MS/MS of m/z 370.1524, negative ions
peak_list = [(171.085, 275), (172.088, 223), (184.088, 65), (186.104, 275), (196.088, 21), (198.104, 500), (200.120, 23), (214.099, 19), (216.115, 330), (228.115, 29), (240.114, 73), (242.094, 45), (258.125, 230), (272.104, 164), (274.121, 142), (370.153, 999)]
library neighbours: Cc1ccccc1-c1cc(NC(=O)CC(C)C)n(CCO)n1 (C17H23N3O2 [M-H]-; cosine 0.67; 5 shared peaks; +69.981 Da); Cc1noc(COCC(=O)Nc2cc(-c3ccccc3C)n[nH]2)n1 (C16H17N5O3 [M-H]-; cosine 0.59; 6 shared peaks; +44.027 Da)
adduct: [M-H]-
neutral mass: 371.1594
formula: C18H21N5O4
fragments: 274.121 C14H16N3O3-, 272.104 C14H14N3O3-, 258.125 C14H16N3O2-, 240.114 C14H14N3O-, 216.115 C12H14N3O-, 198.104 C12H12N3-, 186.104 C11H12N3-, 172.088 C10H10N3-
smiles: Cc1noc(COCC(=O)Nc2cc(-c3ccccc3C)nn2CCO)n1
instrument: Bruker timsTOF Pro 2
collision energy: 20/40/60 eV combined
ccs: 198.9
